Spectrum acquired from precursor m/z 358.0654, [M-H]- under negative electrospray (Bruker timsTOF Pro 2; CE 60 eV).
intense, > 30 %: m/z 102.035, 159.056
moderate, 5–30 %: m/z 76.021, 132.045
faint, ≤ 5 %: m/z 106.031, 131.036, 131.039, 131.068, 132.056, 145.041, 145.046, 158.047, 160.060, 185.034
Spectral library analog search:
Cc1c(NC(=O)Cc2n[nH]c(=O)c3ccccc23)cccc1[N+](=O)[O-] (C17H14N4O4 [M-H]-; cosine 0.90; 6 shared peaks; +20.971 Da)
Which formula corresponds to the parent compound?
C17H11F2N3O4
Which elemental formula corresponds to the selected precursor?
C17H10F2N3O4-
Substructures:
amide; benzene ring
Structure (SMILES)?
O=C(Cc1n[nH]c(=O)c2ccccc12)Nc1ccc2c(c1)OC(F)(F)O2
